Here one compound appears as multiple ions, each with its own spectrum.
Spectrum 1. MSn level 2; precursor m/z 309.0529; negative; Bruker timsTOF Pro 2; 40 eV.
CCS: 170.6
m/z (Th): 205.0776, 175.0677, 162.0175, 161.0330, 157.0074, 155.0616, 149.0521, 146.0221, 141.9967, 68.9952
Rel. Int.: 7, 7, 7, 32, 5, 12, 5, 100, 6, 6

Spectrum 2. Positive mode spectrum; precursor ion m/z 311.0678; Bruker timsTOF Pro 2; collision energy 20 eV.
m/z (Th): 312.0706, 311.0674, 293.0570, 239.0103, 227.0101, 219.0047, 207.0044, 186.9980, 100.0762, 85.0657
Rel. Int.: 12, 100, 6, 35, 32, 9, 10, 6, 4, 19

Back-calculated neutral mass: 310.0602 from 309.0529 as [M-H]-; 310.0605 from 311.0678 as [M+H]+.
{"formula": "C11H13F3N2O3S", "fragments": "from the [M-H]- precursor, 157.0074 C5H5N2O2S-; 146.0221 C6H3F3N-; 141.9967 C5H4NO2S-; 68.9952 CF3-", "smiles": "O=S(=O)(NCC1CCCO1)c1cccnc1C(F)(F)F"}
